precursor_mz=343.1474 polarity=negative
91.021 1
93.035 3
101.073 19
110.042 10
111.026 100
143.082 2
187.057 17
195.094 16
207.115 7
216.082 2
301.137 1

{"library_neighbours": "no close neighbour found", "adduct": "[M-H]-", "candidate_formulas": "C10H23F2N6O3P (+2.7 ppm), C19H21FN2O3 (+3.1 ppm), C15H27ClF2O4 (-5.6 ppm), C14H27F3N2S2 (-6.1 ppm), C12H26FN2O6P (+10.0 ppm); 62 CHNOPSFCl formulas within 10 ppm", "formula": "C19H21FN2O3", "smiles": "CC(=O)NC(C)(C)C(=O)NCc1ccccc1Oc1ccccc1F", "instrument": "Bruker timsTOF Pro 2", "collision_energy": "40 eV", "ccs": "185.7"}
